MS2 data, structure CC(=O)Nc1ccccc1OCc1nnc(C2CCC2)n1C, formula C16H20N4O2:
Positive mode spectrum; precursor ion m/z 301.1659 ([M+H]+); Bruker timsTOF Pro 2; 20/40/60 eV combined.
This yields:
tall at m/z 150.103 [C8H12N3+]; 122.072 [C6H8N3+].
medium at m/z 301.167 [C16H21N4O2+]; 259.156 [C14H19N4O+]; 136.087 [C7H10N3+]; 124.087 [C6H10N3+]; 68.050; 283.156 [C16H19N4O+].
short at m/z 231.125 [C12H15N4O+]; 97.064; 109.077.
